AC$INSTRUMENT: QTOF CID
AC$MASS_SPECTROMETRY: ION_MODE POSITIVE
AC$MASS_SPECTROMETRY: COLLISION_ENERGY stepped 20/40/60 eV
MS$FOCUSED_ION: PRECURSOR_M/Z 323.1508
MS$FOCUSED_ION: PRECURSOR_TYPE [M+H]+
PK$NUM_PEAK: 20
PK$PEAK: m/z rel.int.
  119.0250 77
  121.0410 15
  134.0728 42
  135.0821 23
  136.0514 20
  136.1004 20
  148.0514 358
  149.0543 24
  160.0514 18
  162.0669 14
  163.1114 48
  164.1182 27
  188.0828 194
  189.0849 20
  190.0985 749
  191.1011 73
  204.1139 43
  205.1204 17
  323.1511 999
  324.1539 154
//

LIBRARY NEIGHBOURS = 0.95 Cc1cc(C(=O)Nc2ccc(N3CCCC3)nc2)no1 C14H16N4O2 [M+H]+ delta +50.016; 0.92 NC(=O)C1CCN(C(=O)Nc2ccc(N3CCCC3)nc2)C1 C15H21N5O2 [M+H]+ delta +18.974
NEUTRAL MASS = 322.1430
FORMULA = C18H18N4O2
RDBE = 12
SMILES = O=C(Cc1noc2ccccc12)Nc1ccc(N2CCCC2)nc1
